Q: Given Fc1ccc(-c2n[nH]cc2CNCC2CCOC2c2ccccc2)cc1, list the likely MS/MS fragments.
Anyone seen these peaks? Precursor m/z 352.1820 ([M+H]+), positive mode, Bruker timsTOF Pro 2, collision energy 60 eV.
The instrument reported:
| m/z | rel. int. | ion |
|---|---|---|
| 95.0303 | 11 | C6H4F+ |
| 101.0395 | 12 |  |
| 121.0459 | 33 |  |
| 128.0508 | 18 |  |
| 134.0414 | 14 |  |
| 135.0487 | 15 |  |
| 146.0448 | 19 |  |
| 148.0569 | 100 |  |
| 158.0410 | 72 | C10H5FN+ |
| 160.0444 | 4 | C9H5FN2+ |
| 175.0677 | 45 | C10H8FN2+ |
